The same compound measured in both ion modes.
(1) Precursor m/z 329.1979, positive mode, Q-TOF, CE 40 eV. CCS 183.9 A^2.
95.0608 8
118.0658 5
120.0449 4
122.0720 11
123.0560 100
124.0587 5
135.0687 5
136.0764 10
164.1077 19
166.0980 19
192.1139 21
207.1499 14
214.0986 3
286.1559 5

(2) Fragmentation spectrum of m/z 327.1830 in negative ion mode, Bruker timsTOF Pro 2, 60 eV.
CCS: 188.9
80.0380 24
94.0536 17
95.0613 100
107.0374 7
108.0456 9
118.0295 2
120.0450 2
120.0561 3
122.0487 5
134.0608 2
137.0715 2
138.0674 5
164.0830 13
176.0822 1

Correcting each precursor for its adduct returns 328.1906 from 329.1979 as [M+H]+, 328.1903 from 327.1830 as [M-H]-.
{"formula": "C18H24N4O2", "fragments": "from the [M+H]+ precursor, 207.1499 C12H19N2O+; 192.1139 C10H14N3O+; 166.0980 C8H12N3O+; 164.1077 C10H14NO+; 123.0560 C6H7N2O+", "smiles": "CCOc1ccccc1N1CCN(C(=O)c2c[nH]c(CC)n2)CC1"}
